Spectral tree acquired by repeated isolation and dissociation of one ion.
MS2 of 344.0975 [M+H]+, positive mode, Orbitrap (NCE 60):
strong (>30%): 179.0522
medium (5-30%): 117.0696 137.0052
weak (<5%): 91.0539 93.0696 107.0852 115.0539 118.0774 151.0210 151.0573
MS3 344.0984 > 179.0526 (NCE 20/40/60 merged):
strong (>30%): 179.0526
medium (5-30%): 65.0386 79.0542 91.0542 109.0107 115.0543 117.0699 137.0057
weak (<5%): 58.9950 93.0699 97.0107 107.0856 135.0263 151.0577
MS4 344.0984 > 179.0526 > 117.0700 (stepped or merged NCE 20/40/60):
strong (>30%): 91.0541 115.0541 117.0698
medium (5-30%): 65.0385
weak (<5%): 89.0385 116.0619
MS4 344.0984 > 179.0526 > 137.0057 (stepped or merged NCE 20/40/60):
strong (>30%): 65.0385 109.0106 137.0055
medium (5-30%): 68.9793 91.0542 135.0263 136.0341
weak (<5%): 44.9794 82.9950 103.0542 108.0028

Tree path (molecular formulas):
C15H22NO4S2+ -(C5H11NO3S)-> C10H11OS+ -(CH2OS)-> C9H9+
C15H22NO4S2+ -(C5H11NO3S)-> C10H11OS+ -(C3H6)-> C7H5OS+
formula: C15H21NO4S2
smiles: CC1CCc2sc(C(=O)NS(=O)(=O)CC3CCCO3)cc2C1
